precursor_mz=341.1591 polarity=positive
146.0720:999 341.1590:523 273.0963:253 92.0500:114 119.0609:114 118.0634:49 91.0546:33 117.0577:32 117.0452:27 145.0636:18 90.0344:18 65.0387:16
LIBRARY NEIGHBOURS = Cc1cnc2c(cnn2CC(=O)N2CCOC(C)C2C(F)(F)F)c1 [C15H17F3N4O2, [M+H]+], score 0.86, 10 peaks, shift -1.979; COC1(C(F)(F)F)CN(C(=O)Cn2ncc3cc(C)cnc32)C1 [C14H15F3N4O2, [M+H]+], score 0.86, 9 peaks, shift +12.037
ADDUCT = [M+H]+
NEUTRAL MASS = 340.1511
FORMULA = C16H19F3N4O
FRAGMENTS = 273.0963 C11H12F3N4O+, 118.0634 C8H8N+, 92.0500 C6H6N+
SMILES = c12cnn(CC(=O)N(CC(F)(F)F)C3CCCC3)c1ncc(C)c2
INSTRUMENT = Bruker timsTOF Pro 2
COLLISION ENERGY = 20/40/60 eV combined
CCS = 174.8
